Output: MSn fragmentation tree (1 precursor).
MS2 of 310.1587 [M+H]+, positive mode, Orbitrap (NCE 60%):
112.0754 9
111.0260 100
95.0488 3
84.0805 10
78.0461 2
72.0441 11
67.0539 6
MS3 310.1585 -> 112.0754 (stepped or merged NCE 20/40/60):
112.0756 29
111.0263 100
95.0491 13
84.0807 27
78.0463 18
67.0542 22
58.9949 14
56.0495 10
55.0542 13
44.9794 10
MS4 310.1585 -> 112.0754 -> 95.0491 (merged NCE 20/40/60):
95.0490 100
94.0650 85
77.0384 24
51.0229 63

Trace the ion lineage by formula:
C15H24N3O2S+ -(C9H14N2OS)-> C6H10NO+ -(H3N)-> C6H7O+
formula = C15H23N3O2S
smiles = Cc1ccc(CNC(=O)C2CCN(C(=O)N(C)C)CC2)s1
